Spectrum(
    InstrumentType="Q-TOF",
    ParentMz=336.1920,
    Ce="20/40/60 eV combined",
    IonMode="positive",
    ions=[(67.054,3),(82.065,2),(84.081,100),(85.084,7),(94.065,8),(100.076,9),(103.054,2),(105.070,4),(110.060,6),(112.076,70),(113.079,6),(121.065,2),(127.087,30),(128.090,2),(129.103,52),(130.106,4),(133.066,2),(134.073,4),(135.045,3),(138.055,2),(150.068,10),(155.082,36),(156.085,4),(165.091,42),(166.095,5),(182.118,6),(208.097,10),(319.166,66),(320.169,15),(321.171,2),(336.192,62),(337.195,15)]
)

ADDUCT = [M+H]+
FORMULA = C17H25N3O4
GROUPS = amide; methoxy; urea; benzene ring; piperidine
SMILES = COc1ccc(CCNC(=O)N2CCCC(C(N)=O)C2)cc1OC
